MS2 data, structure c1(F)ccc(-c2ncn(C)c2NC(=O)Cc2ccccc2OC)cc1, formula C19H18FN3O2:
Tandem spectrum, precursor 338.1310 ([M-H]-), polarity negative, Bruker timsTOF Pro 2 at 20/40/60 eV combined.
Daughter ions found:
[338.1315,100],
[106.0429,83],
[306.1059,28],
[121.0663,16],
[190.0781,4]
CCS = 178.4
